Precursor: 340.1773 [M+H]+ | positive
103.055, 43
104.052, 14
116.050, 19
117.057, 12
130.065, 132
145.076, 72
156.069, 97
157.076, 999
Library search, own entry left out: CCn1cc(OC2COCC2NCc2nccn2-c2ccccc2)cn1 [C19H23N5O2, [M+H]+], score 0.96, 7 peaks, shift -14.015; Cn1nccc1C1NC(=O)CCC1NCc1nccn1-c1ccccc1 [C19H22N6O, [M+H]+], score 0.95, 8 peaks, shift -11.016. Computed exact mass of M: 339.1695. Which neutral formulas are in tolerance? C10H23ClFN9O (+0.6 ppm), C12H27Cl2N7 (-1.4 ppm), C18H21N5O2 (+1.5 ppm), C17H25NO6 (+5.4 ppm), C13H27FN3O4P (-6.8 ppm); 34 CHNOPSFCl formulas within 10 ppm. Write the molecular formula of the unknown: C18H21N5O2. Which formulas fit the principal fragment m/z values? 157.076 C10H9N2+, 156.069 C10H8N2+, 145.076 C9H9N2+. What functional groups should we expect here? secondary amine; benzene ring; imidazole; pyrazole. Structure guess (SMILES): Cn1cc(OC2COCC2NCc2nccn2-c2ccccc2)cn1. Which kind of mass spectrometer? Bruker timsTOF Pro 2. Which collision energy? 40 eV. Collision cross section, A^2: 183.1.
